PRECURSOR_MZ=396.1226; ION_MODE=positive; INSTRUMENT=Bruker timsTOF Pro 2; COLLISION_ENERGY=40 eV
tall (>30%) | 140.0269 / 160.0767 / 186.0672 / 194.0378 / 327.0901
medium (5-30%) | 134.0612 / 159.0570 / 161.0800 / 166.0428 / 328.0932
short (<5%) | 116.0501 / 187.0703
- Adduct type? [M+H]+
- What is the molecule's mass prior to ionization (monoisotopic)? 395.1149
- Precursor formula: C20H19ClN5O2+
- Main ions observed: 327.0901 C18H16ClN2O2+, 194.0378 C10H9ClNO+, 166.0428 C9H9ClN+, 160.0767 C10H10NO+, 140.0269 C7H7ClN+, 134.0612 C8H8NO+, 116.0501 C8H6N+
- Identify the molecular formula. C20H18ClN5O2
- Groups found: amide; lactam; benzene ring; aryl chloride
- Proposed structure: O=C(NC1CCN(c2ccc(Cl)cc2)C1=O)c1ccccc1Cn1cncn1
